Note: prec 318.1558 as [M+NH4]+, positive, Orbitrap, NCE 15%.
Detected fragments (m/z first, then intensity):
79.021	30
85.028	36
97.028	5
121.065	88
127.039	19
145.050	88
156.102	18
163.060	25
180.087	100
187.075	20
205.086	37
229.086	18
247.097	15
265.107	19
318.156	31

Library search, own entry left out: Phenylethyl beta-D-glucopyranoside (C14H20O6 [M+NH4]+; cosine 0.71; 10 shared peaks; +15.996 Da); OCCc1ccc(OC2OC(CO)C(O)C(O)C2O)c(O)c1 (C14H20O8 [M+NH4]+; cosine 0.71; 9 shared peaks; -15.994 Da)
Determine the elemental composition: C14H20O7
Parent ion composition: C14H24NO7+
Where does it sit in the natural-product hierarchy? Shikimates and Phenylpropanoids > Phenylethanoids (C6-C2)
Enter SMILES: OCCc1ccc(OC2OC(CO)C(O)C(O)C2O)cc1
Compound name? Icariside D2
Name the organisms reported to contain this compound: Rhodiola crenulata
